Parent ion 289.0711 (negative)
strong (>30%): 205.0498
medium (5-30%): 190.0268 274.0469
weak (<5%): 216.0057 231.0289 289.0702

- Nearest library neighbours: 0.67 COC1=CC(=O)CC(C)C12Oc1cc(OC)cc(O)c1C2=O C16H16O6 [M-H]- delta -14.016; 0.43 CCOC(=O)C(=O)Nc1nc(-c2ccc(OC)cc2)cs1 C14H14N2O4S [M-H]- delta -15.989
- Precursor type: [M-H]-
- Candidate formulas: C9H7FN10O (-1.6 ppm), C15H14O6 (-2.3 ppm), C12H6N10 (+2.4 ppm), C11H11ClN8 (-3.9 ppm); 23 CHNOPSFCl formulas within 5 ppm
- What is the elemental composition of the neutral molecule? C15H14O6
- Which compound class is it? Naphthopyranones
- Where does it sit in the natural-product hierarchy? Polyketides; Naphthalenes; Naphthalenes and derivatives
- Annotation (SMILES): C1C(=O)c2c(cc3cc(O)cc(OC)c3c2O)OC1(C)O
- Any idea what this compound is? O8-Demethylfonsecin B
- Main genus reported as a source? Aspergillus
- Which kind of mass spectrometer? Orbitrap ID-X
- CE: 30% (normalized)
